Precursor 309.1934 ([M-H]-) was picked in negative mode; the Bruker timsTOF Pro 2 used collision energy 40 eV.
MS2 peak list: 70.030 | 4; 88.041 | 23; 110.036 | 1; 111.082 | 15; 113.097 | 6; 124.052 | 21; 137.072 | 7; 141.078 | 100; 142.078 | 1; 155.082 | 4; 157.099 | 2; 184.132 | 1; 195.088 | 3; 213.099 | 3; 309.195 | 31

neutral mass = 310.2005
precursor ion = C15H25N4O3-
fragments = 195.088 C8H11N4O2-, 141.078 C5H9N4O-, 124.052 C5H6N3O-, 113.097 C7H13O-, 111.082 C7H11O-, 88.041 C3H6NO2-, 70.030 C3H4NO-
formula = C15H26N4O3
rdbe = 5
groups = amide
smiles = CC(OC1CCCCCC1)C(=O)NCCCc1nc(=O)[nH][nH]1
